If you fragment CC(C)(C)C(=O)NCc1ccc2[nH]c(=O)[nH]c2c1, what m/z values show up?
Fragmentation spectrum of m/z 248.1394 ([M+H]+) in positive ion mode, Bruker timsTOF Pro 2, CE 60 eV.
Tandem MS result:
- s, >30%: 92.0497, 135.0550, 147.0557, 162.0673
- m, 5-30%: 65.0392, 77.0392, 78.0334, 106.0520, 106.0646, 107.0610, 119.0598, 120.0692, 134.0461, 148.0637
- w, <5%: 93.0598, 102.0348, 104.0504, 118.0535, 120.0451
CCS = 169.9
